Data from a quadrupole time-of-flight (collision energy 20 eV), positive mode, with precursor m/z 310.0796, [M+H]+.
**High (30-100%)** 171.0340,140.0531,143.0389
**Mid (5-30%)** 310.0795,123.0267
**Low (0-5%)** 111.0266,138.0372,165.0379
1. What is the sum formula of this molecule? C12H15N5OS2
2. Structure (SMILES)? CC(Sc1nnc(N)[nH]1)C(=O)N1CCc2sccc2C1
